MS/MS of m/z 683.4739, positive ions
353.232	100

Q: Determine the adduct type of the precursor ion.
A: [2M+Na]+
Q: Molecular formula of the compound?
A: C19H30N4O
Q: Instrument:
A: Bruker timsTOF Pro 2
Q: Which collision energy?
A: 20/40/60 eV combined
Q: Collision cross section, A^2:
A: 265.6
